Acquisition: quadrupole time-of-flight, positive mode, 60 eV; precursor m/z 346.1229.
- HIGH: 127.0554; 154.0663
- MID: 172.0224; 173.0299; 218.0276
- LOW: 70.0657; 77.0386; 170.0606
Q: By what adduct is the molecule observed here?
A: [M+H]+
Q: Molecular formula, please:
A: C17H19N3O3S
Q: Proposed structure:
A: C1CC(NC)CN1C(=O)CN1c2cccc3cccc(c23)S1(=O)=O
